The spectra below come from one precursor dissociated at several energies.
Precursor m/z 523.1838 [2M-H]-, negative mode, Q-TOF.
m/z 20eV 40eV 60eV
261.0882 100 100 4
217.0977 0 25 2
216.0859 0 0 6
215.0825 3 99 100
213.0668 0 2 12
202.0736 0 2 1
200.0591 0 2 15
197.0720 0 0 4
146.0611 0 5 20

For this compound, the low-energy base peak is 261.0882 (C13H13N2O4-) and the high-energy base peak is 215.0825 (C12H11N2O2-).
Label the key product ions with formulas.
261.0882 C13H13N2O4-; 217.0977 C12H13N2O2-; 215.0825 C12H11N2O2-; 213.0668 C12H9N2O2-; 200.0591 C11H8N2O2-; 146.0611 C9H8NO-
Molecular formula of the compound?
C13H14N2O4
Structural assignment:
O=C1CCc2cc(C(=O)N(C)CC(=O)O)ccc2N1
Title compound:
2-[N-methyl-1-(2-oxo-1,2,3,4-tetrahydroquinolin-6-yl)formamido]acetic acid
